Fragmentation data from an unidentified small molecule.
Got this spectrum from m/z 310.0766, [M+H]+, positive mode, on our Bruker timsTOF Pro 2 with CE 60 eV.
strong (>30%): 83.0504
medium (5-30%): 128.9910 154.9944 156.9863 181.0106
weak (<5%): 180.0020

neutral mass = 309.0680
fragments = 128.9910 C6H3ClF+, 83.0504 C5H7O+
formula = C14H13ClFN3O2
smiles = CC1CC1C(=O)NCc1noc(-c2ccc(Cl)cc2F)n1
